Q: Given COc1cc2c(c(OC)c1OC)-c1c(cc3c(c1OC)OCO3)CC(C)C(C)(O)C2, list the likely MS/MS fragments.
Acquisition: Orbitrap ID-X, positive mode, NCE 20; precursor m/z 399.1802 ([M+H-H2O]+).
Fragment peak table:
strong (>30%): 368.1609 369.1687 399.1794
medium (5-30%): 330.1093 331.1172 337.1428 341.1742 343.1170 357.1324 384.1561
weak (<5%): 312.0994 316.0934 326.1144 329.1018 338.1505
